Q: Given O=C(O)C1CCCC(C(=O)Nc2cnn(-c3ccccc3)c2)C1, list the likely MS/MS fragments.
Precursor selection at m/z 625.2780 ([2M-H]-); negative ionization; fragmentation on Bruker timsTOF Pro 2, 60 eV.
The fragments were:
Tall, 30-100%: 268.1463 312.1353
Medium, 5-30%: 131.0604 158.0721 241.1343 267.1127 294.1266
Short, 0-5%: 190.0781
Ion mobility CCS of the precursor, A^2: 245.4
